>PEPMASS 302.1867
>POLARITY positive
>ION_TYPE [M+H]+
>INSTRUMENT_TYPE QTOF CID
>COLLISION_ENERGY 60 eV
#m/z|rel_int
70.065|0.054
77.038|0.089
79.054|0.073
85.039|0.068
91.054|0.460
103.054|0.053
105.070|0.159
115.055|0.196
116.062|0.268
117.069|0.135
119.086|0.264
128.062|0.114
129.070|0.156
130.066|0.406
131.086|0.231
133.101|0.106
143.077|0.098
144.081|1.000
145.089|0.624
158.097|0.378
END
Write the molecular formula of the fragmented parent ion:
C17H24N3O2+
Do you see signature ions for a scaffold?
91.054 = benzyl/tropylium
Assigned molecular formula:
C17H23N3O2
Substructures:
tertiary amine, benzene ring, morpholine
Which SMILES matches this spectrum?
Cc1ccc(C)c(C2CN(Cc3nnc(C)o3)C(C)CO2)c1
